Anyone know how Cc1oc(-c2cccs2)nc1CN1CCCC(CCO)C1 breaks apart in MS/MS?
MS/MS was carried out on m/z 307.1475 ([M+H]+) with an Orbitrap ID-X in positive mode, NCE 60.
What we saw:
S (> 30 %): 110.0056,178.0323
M (5–30 %): 43.0177,69.0332
W (≤ 5 %): 130.1225
